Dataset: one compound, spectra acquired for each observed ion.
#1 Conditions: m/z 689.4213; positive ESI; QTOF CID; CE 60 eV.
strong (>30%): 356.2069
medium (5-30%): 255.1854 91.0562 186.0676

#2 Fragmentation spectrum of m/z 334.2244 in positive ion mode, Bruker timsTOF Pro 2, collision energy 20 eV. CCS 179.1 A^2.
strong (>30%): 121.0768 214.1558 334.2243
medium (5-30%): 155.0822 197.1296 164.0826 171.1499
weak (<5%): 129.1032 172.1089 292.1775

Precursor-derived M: 333.2160 from 689.4213 as [2M+Na]+; 333.2171 from 334.2244 as [M+H]+.
Formula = C17H27N5O2
Fragments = from the [2M+Na]+ precursor, 356.2069 C17H27N5NaO2+; 186.0676 C10H8N3O+
Smiles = CC1CC(N2CCOCC2)CN1C(=O)NC1CCCn2nccc21
